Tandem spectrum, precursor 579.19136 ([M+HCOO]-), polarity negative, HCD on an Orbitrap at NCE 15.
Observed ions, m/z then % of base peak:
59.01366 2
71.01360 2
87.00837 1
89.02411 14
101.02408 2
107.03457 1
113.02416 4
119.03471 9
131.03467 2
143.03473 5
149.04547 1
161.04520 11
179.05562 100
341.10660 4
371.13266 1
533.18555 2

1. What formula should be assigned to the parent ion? C24H35O16-
2. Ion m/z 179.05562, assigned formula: C6H11O6-
3. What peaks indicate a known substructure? 113.02416 = hexuronic-acid or hexose ring fragment
4. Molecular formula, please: C23H34O14
5. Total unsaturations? 7
6. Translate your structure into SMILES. COc1cc(C=CCOC2OC(CO)C(O)C(O)C2O)cc(OC)c1OC1OC(CO)C(O)C(O)C1O
7. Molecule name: Isosyringinoside
